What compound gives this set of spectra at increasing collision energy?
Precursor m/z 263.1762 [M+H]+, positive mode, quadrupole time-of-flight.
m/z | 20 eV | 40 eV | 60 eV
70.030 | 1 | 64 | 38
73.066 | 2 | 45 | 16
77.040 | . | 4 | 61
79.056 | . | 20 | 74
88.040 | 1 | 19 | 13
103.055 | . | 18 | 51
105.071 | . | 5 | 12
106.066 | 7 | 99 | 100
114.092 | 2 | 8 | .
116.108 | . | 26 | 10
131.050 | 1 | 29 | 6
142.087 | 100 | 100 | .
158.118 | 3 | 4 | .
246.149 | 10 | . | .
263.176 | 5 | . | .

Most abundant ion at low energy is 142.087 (C7H12NO2+); at high energy it is 106.066 (C7H8N+).
Q: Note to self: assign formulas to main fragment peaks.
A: 246.149 C15H20NO2+, 142.087 C7H12NO2+, 131.050 C9H7O+, 116.108 C6H14NO+, 106.066 C7H8N+, 105.071 C8H9+, 103.055 C8H7+, 88.040 C3H6NO2+
Q: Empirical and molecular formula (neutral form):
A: C15H22N2O2
Q: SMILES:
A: CC1(C)CN(C(=O)CC(N)c2ccccc2)CCO1
